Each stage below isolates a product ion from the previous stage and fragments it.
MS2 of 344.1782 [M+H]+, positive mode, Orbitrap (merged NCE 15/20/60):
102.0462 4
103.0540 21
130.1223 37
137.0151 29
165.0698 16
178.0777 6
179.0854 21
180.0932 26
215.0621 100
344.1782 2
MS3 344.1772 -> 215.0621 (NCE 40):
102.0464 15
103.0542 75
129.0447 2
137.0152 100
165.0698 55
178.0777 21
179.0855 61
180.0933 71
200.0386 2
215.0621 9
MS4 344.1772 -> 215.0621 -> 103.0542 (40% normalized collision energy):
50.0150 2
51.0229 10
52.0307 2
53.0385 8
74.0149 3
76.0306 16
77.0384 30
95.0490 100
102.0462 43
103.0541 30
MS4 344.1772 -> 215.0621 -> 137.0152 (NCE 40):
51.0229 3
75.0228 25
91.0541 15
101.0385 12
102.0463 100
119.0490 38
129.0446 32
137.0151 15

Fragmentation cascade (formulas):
C21H27ClNO+ -(C7H15NO)-> C14H12Cl+ -(C6H5Cl)-> C8H7+
C21H27ClNO+ -(C7H15NO)-> C14H12Cl+ -(C6H6)-> C8H6Cl+
What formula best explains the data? C21H26ClNO
Identify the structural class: Diphenylmethanes
Annotation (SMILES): c1cc(C(C)(OCCC2CCCN2C)c2ccccc2)ccc1Cl
Give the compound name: clemastine
